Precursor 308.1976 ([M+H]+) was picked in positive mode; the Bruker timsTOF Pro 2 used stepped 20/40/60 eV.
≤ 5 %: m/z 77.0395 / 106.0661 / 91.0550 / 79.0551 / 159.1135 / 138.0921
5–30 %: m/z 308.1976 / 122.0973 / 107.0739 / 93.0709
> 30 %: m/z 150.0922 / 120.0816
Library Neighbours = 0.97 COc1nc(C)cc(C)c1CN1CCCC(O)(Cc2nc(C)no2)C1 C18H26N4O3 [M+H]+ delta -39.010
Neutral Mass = 307.1896
Formula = C16H25N3O3
Precursor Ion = C16H26N3O3+
Smiles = COc1nc(C)cc(C)c1CN1CCCC(O)(CC(N)=O)C1
